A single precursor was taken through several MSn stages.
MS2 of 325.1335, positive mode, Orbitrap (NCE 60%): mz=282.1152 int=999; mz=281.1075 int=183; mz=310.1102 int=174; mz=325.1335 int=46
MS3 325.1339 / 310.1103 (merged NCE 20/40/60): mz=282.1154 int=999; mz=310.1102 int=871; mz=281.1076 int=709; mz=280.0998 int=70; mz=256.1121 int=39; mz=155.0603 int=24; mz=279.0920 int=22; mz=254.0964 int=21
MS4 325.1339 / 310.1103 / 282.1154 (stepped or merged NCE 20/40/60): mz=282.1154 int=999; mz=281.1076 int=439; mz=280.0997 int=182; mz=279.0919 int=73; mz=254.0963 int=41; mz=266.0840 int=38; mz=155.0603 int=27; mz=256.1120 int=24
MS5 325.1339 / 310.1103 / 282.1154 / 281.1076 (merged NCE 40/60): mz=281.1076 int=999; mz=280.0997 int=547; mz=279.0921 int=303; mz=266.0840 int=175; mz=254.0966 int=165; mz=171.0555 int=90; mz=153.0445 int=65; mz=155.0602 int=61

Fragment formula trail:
C22H17N2O+, minus CH3 gives C21H14N2O+, minus CO gives C20H14N2+, minus H gives C20H13N2+
1. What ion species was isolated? [M+H]+
2. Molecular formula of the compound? C22H16N2O
3. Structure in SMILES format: COc1ccc2[nH]c3c(-c4cccc5ccccc45)nccc3c2c1
